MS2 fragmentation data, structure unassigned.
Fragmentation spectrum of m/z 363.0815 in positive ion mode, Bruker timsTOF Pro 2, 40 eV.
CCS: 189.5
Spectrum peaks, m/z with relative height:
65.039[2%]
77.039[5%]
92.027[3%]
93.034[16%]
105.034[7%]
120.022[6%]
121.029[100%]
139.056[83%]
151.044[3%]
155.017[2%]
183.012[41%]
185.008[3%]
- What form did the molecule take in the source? [M+H]+
- Annotate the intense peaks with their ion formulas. 139.056 C8H8FO+; 77.039 C6H5+
- Elemental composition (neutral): C17H15FN2O4S
- Structural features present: methoxy, benzene ring, aryl fluoride
- Putative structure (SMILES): COc1ccc(Cc2noc(-c3ccc(S(C)(=O)=O)cc3)n2)cc1F
